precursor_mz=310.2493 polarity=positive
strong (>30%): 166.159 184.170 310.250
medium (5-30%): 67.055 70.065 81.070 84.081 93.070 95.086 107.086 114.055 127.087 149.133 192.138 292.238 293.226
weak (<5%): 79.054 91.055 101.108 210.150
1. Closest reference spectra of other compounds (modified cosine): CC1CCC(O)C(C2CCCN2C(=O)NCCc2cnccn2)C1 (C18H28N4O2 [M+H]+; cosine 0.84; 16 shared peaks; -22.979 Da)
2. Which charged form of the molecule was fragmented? [M+H]+
3. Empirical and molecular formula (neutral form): C17H31N3O2
4. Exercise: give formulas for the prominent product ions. 184.170 C11H22NO+, 166.159 C11H20N+, 70.065 C4H8N+
5. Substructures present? alcohol; primary amine; urea; pyrrolidine
6. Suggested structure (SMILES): CC1CCC(O)C(C2CCCN2C(=O)NCC2(N)CCC2)C1
7. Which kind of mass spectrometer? Bruker timsTOF Pro 2
8. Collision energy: 20/40/60 eV combined
9. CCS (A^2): 177.1
